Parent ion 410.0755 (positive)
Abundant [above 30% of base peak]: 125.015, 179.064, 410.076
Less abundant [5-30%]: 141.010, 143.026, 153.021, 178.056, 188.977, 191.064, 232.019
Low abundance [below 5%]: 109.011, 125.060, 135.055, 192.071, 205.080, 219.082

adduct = [M+H]+
neutral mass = 409.0685
candidate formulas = C18H20ClN3O2S2 (-0.8 ppm), C18H12ClN7O3 (-1.9 ppm), C14H21FN3O4PS2 (-3.2 ppm); 111 CHNOPSFCl formulas within 5 ppm
formula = C18H20ClN3O2S2
fragments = 191.064 C10H11N2S+; 179.064 C9H11N2S+; 125.015 C7H6Cl+
diagnostic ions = 125.015 = chlorobenzyl
rdbe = 10
smiles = Cc1nn(CCNS(=O)(=O)c2cccc(Cl)c2C)c(C)c1-c1ccsc1
instrument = Orbitrap ID-X
collision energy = stepped or merged NCE 20/45/60
